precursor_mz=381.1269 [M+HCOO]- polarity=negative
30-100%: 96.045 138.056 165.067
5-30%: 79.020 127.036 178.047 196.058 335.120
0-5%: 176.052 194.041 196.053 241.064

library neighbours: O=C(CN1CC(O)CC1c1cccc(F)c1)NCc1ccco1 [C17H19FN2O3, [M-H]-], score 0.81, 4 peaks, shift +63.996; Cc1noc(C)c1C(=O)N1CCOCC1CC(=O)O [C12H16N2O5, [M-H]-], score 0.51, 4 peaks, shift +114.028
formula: C17H18F2N2O3
smiles: O=C(CN1CC(O)CC1c1ccc(F)c(F)c1)NCc1ccco1
instrument: Bruker timsTOF Pro 2
collision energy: 40 eV
ccs: 183.8
